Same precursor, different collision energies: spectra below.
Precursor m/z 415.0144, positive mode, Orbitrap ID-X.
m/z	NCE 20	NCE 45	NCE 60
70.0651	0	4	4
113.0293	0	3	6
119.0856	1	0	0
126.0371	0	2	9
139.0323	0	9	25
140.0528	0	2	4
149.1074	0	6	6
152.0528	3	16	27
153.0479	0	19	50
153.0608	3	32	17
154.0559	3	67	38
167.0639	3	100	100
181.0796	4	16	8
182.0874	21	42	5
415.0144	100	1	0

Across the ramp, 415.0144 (C16H20BrN2O2S2+) is the base peak at the low end and 167.0639 (C8H11N2S+) at the high end.
Q: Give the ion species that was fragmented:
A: [M+H]+
Q: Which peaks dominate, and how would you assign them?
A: 182.0874 C9H14N2S+; 181.0796 C9H13N2S+; 167.0639 C8H11N2S+; 154.0559 C7H10N2S+; 153.0608 C8H11NS+; 153.0479 C7H9N2S+; 152.0528 C8H10NS+; 139.0323 C6H7N2S+
Q: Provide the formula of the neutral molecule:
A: C16H19BrN2O2S2
Q: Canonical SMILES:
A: Cc1ccc(Br)c(S(=O)(=O)N(C)C2CCCc3nc(C)sc32)c1
